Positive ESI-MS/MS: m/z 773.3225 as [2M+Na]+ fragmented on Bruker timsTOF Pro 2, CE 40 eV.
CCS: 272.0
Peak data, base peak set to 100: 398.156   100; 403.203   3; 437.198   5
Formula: C18H24F3NO4.
